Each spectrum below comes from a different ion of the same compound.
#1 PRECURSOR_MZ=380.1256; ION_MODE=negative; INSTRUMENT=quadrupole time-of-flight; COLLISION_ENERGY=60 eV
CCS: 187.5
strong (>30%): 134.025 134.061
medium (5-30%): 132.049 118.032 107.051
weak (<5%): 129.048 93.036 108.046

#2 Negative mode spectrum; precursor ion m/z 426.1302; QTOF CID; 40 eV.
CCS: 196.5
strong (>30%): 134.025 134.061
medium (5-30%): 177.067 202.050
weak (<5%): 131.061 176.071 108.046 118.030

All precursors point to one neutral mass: 381.1329 from 380.1256 as [M-H]-; 381.1320 from 426.1302 as [M+HCOO]-.
formula: C20H19N3O5
fragments: from the [M-H]- precursor, 134.025 C7H4NO2-, 129.048 C8H5N2-, 118.032 C7H4NO-, 107.051 C7H7O-, 93.036 C6H5O-
smiles: NC(=O)C1CN(C(=O)CCCn2c(=O)oc3ccccc32)c2ccccc2O1
name: 4-[4-(2-oxo-2,3-dihydro-1,3-benzoxazol-3-yl)butanoyl]-3,4-dihydro-2H-1,4-benzoxazine-2-carboxamide
